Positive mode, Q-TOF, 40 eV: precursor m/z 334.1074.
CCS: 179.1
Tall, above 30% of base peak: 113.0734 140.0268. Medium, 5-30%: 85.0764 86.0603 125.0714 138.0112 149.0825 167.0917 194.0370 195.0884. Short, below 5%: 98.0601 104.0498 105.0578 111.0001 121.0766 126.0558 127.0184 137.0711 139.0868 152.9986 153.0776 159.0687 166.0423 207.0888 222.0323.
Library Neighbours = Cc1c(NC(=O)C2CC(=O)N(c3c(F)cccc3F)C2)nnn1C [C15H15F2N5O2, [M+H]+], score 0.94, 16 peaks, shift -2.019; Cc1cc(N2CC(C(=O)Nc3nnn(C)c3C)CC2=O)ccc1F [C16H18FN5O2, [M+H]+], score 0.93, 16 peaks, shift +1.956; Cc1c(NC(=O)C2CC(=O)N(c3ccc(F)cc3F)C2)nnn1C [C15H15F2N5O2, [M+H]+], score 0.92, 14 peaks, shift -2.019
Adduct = [M+H]+
Formula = C15H16ClN5O2
Fragments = 195.0884 C8H11N4O2+, 194.0370 C10H9ClNO+, 167.0917 C7H11N4O+, 149.0825 C7H9N4+, 140.0268 C7H7ClN+, 138.0112 C7H5ClN+, 86.0603 C4H8NO+, 85.0764 C4H9N2+
Smiles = Cc1c(NC(=O)C2CC(=O)N(c3ccc(Cl)cc3)C2)nnn1C
